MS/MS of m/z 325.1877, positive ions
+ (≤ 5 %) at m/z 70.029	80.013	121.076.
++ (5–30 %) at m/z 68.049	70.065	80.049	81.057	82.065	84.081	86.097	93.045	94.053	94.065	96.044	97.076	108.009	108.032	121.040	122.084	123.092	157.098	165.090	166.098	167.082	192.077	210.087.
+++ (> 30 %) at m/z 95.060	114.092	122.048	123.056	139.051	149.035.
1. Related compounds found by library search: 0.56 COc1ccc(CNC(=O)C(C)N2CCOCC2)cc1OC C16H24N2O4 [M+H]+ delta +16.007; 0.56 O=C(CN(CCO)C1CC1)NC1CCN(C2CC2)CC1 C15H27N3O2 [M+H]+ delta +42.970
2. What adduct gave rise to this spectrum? [M+H]+
3. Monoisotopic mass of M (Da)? 324.1798
4. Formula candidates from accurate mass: C15H24N4O4 (+2.1 ppm), C15H32O3S2 (+3.5 ppm), C14H27F2N2O2P (+8.0 ppm), C17H28ClF3 (-8.5 ppm); 25 CHNOPSFCl formulas within 10 ppm
5. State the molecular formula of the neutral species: C15H24N4O4
6. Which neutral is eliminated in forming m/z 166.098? C7H13NO3
7. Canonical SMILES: C(C)OC(=O)c1cc(NC(=O)NCCN2CCOCC2)cn1C
8. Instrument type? Bruker timsTOF Pro 2
9. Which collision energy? 60 eV
10. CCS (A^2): 184.9
